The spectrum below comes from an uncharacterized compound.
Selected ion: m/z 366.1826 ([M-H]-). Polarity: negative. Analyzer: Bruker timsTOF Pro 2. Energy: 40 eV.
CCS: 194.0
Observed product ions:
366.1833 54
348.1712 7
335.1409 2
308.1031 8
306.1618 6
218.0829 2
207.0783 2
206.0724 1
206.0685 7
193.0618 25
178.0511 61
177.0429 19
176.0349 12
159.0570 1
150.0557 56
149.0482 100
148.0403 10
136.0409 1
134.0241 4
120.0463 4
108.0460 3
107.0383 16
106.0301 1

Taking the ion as [M-H]-, the neutral mass is 366.1826 + 1.0073 = 367.1899 Da.
10 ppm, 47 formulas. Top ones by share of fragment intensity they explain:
C21H25N3O3 +0.8 ppm, 100%
C14H25N9OS -1.1 ppm, 100%
C16H26ClN7O +3.1 ppm, 100%
C15H26N7O2P +3.6 ppm, 100%
Rather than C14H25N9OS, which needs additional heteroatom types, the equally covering C21H25N3O3 is selected (+0.8 ppm, RDBE 11).
Explained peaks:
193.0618 C9H9N2O3-, loss of C12H15N
178.0511 C9H8NO3-, loss of C12H16N2
177.0429 C9H7NO3-, loss of C12H17N2
176.0349 C9H6NO3-, loss of C12H18N2
150.0557 C8H8NO2-, loss of C13H16N2O
149.0482 C8H7NO2-, loss of C13H17N2O
107.0383 C6H5NO-, loss of C15H19N2O2
Likely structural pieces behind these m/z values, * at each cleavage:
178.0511 *C(=O)c1cc(NC(C)=O)ccc1O
177.0429 *C(=O)c1cc(NC(C)=O)ccc1O
176.0349 *C(=O)c1cc(NC(C)=O)ccc1O
150.0557 *c1cc(NC(C)=O)ccc1O
Our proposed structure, CC(=O)Nc1ccc(O)c(C(=O)N(C)Cc2ccccc2N2CCCC2)c1, matches the formula C21H25N3O3.
